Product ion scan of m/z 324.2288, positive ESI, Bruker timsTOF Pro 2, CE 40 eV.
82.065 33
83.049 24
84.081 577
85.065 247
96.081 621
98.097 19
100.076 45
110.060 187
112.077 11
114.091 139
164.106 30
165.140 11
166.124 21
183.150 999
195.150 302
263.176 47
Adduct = [M+H]+
Neutral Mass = 323.2209
Formula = C17H29N3O3
Fragments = 183.150 C10H19N2O+, 96.081 C6H10N+, 84.081 C5H10N+
Smiles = COC1(C(=O)N2CCCC(N3CCCCC3=O)C2)CCNCC1
